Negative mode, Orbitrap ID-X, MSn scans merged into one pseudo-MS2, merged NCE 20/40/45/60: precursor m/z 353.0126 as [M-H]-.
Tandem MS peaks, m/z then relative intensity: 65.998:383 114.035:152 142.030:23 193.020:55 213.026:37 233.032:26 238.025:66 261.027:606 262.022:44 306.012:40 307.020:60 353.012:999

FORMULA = C13H5F3N4O5
SMILES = N#Cc1c(C(F)(F)F)c([N+](=O)[O-])c(-c2cccc([N+](=O)[O-])c2)[nH]c1=O
NAME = SynuClean-D
